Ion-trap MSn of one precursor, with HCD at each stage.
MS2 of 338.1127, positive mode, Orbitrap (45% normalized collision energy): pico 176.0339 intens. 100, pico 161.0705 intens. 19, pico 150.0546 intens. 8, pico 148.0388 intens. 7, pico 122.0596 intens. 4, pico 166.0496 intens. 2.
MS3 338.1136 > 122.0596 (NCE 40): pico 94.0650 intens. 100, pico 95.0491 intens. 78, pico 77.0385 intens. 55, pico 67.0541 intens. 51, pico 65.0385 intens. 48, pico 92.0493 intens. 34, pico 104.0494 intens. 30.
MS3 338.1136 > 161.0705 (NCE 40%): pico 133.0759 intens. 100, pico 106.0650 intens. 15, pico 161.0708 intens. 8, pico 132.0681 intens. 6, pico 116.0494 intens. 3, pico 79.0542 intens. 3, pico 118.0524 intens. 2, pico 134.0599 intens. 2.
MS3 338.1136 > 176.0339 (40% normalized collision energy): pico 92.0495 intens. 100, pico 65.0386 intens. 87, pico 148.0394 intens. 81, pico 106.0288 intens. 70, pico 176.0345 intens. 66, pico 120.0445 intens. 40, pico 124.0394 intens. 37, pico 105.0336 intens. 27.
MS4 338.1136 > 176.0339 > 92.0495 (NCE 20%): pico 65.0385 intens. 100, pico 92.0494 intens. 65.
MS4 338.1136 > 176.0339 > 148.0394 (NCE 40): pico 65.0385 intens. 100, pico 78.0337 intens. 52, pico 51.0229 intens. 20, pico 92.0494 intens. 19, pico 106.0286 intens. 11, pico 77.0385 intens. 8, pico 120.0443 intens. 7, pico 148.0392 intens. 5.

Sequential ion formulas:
C18H16N3O4+ -(C11H8N2O3)-> C7H8NO+
C18H16N3O4+ -(C9H7NO3)-> C9H9N2O+
C18H16N3O4+ -(C9H10N2O)-> C9H6NO3+ -(C3O3)-> C6H6N+
C18H16N3O4+ -(C9H10N2O)-> C9H6NO3+ -(CO)-> C8H6NO2+
Anyone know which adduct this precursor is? [M+H]+. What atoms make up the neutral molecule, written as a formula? C18H15N3O4. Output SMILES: O=C1CCc2cc(NC(=O)c3ccc4c(c3)OCC(=O)N4)ccc2N1.
